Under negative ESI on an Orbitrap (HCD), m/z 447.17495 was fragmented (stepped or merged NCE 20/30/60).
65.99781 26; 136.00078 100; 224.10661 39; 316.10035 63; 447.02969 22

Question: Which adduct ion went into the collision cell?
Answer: [M-H]-
Question: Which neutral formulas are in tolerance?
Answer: C15H33N2O11P (+0.1 ppm), C26H28N2O3S (+0.4 ppm), C19H28N8OS2 (-1.2 ppm), C19H38Cl2O5S (+1.2 ppm), C16H26F2N8O3S (+1.3 ppm); 102 CHNOPSFCl formulas within 5 ppm
Question: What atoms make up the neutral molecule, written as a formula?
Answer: C26H28N2O3S
Question: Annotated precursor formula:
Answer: C26H27N2O3S-
Question: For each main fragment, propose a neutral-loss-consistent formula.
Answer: 316.10035 C17H18NO3S-
Question: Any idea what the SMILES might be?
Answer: O=C(CC(c1ccccc1)c1ccccc1)NCCS(=O)(=O)N1CCc2ccccc2C1
